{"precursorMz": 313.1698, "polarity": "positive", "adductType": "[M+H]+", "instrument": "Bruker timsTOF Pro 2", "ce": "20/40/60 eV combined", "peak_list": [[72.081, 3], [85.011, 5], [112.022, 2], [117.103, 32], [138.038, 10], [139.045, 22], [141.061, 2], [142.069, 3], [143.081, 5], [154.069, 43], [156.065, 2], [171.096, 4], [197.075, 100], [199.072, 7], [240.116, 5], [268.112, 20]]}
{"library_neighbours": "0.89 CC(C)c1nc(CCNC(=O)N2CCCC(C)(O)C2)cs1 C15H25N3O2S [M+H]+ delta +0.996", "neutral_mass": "312.1620", "formula": "C14H24N4O2S", "groups": "amide, urea, thiazole", "name": "N,N-dimethyl-2-[({2-[2-(propan-2-yl)-1,3-thiazol-4-yl]ethyl}carbamoyl)amino]propanamide", "smiles": "CC(NC(=O)NCCc1csc(C(C)C)n1)C(=O)N(C)C"}
